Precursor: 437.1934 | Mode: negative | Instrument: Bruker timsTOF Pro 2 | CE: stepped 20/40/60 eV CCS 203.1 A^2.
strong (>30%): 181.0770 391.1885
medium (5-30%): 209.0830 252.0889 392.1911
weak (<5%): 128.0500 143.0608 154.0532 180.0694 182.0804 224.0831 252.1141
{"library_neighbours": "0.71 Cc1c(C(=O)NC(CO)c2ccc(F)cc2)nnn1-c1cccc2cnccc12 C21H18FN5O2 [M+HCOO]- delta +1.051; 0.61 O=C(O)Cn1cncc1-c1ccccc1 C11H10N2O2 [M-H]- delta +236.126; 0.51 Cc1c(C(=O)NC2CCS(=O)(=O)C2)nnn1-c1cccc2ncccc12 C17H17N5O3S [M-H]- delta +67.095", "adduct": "[M+HCOO]-", "candidate_formulas": "C21H24N6O2 (-2.2 ppm), C14H29F4N4O2P (-3.1 ppm), C13H28F4N6OS (-7.5 ppm), C13H29ClN10S (-8.7 ppm); 86 CHNOPSFCl formulas within 10 ppm", "formula": "C21H24N6O2", "precursor_ion": "C22H25N6O4-", "fragments": "391.1885 C21H23N6O2-; 252.0889 C13H10N5O-; 209.0830 C12H9N4-", "neutral_losses": "CH2O2 (formic acid from the adduct) to 391.1885", "smiles": "Cc1c(C(=O)NCCC(=O)NC2CCCC2)nnn1-c1cccc2ncccc12"}
